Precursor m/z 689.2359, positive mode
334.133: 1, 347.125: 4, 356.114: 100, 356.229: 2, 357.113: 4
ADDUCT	[2M+Na]+
FORMULA	C17H20ClN3O2
INSTRUMENT	Bruker timsTOF Pro 2
COLLISION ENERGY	20/40/60 eV combined
CCS	253.0
